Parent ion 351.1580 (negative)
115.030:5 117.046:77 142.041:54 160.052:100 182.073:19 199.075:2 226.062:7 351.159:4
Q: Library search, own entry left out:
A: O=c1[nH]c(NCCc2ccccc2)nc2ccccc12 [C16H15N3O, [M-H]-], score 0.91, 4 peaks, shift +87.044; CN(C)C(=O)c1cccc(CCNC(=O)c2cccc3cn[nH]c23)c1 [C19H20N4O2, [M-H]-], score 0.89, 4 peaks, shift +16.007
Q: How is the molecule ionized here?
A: [M-H]-
Q: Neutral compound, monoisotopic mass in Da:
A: 352.1648
Q: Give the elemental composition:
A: C18H20N6O2
Q: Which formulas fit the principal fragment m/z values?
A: 160.052 C8H6N3O-, 142.041 C8H4N3-, 117.046 C7H5N2-
Q: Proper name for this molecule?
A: N-[(2R,3R)-1-methyl-2-(1-methyl-1H-imidazol-2-yl)-6-oxopiperidin-3-yl]-1H-indazole-7-carboxamide
Q: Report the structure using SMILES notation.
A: CN1C(=O)CCC(NC(=O)c2cccc3cn[nH]c23)C1c1nccn1C
Q: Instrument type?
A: Bruker timsTOF Pro 2
Q: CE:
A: 40 eV
Q: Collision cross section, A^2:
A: 184.6
